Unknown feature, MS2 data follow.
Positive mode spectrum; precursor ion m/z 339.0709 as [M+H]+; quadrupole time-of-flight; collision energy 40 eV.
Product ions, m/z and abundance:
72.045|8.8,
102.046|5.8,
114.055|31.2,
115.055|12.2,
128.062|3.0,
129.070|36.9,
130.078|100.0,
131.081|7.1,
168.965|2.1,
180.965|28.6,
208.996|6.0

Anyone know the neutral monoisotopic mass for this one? 338.0630. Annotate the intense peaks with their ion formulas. 208.996 C10H10Br+, 180.965 C8H6Br+, 130.078 C10H10+, 129.070 C10H9+, 128.062 C10H8+, 114.055 C5H8NO2+, 72.045 C3H6NO+. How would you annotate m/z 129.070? C10H9+. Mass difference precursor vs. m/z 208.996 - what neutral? C5H10N2O2. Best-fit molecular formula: C15H19BrN2O2. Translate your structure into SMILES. CC(=O)NCCC(=O)NC1(c2cccc(Br)c2)CCC1. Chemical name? N-[1-(3-bromophenyl)cyclobutyl]-3-acetamidopropanamide.
